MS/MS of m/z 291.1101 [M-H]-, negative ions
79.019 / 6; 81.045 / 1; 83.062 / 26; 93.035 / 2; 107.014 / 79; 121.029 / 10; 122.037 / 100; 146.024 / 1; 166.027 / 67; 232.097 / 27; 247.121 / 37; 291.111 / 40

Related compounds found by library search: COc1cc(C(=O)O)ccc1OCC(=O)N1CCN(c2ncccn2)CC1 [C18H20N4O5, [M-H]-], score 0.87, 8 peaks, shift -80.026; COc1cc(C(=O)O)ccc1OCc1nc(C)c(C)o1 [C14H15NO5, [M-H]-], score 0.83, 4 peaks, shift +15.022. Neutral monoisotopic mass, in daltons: 292.1172. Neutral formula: C13H16N4O4. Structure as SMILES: CCCn1nnnc1COc1ccc(C(=O)O)cc1OC. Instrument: Bruker timsTOF Pro 2. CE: 20/40/60 eV combined. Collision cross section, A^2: 173.7.
